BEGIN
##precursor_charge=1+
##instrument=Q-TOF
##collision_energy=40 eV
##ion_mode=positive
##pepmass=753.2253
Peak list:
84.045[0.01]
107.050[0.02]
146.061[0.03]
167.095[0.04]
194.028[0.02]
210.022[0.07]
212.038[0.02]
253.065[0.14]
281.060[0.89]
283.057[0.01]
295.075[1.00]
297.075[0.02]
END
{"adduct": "[2M+H]+", "formula": "C18H20N2O5S", "precursor_ion": "C36H41N4O10S2+", "fragments": "210.022 C9H8NO3S+", "smiles": "Cc1ccc(C2COCCN2S(=O)(=O)c2ccc3c(c2)C(=O)NCC3)o1"}
